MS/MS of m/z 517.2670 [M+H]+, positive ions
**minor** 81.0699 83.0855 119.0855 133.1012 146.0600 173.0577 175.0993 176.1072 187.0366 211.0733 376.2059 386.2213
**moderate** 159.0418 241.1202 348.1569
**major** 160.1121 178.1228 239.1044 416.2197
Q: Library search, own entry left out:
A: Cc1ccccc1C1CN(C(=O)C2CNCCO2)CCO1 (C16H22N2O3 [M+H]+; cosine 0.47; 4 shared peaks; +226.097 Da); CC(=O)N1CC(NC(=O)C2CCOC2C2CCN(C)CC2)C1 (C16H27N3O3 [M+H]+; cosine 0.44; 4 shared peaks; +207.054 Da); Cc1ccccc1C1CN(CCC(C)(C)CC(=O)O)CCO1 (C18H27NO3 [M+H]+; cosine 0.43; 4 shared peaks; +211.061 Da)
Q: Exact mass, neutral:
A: 516.2600
Q: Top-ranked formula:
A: C29H35F3N2O3
Q: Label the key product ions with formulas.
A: 416.2197 C25H29F3NO+; 241.1202 C14H16F3+; 239.1044 C14H14F3+; 178.1228 C11H16NO+; 160.1121 C11H14N+
Q: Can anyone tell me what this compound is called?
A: Siponimod
Q: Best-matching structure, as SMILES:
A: CCc1cc(C(C)=NOCc2ccc(C3CCCCC3)c(C(F)(F)F)c2)ccc1CN1CC(C(=O)O)C1
Q: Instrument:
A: Orbitrap ID-X
Q: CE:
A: 30% (normalized)
